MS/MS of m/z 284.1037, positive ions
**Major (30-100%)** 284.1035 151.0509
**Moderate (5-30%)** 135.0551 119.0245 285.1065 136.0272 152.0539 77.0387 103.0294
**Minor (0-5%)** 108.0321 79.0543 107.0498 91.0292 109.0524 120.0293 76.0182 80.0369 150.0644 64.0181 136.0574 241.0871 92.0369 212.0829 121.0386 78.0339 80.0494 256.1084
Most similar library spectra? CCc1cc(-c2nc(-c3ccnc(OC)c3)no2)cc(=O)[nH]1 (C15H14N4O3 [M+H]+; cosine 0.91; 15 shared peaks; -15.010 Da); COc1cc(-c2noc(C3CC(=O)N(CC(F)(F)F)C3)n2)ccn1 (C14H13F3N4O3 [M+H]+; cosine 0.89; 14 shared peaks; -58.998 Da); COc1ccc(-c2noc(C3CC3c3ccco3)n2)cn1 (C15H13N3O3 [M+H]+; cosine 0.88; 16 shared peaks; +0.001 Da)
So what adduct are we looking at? [M+H]+
What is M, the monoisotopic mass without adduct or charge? 283.0957
Candidate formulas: C15H13N3O3 (+2.6 ppm), C13H18NO4P (-3.3 ppm), C14H18ClNO3 (-3.9 ppm), C11H17F3NO2P (+5.4 ppm); 29 CHNOPSFCl formulas within 10 ppm
Which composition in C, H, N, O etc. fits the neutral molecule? C15H13N3O3
Anyone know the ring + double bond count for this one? 11
Inferred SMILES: COc1cc(-c2noc(C3CC3c3ccco3)n2)ccn1
Proper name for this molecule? 4-{5-[2-(furan-2-yl)cyclopropyl]-1,2,4-oxadiazol-3-yl}-2-methoxypyridine
Which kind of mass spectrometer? Bruker timsTOF Pro 2
Energy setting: stepped 20/40/60 eV
CCS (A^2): 170.3
